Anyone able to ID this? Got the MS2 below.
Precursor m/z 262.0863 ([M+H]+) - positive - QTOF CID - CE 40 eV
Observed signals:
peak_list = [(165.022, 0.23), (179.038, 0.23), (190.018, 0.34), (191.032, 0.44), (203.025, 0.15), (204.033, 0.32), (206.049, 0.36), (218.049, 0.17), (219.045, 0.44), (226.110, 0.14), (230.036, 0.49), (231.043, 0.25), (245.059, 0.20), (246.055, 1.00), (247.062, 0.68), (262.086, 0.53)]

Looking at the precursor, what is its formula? C12H13ClN5+
Which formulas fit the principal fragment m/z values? 247.062 C11H10ClN5+, 246.055 C11H9ClN5+, 245.059 C12H10ClN4+, 231.043 C11H8ClN4+, 230.036 C11H7ClN4+, 226.110 C12H12N5+, 165.022 C8H6ClN2+
So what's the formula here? C12H12ClN5
Contained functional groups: aniline nitrogen; benzene ring; imidazole; pyrazole; aryl chloride
Best-matching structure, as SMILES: Cn1ncc(-c2nc3cccc(Cl)c3n2C)c1N
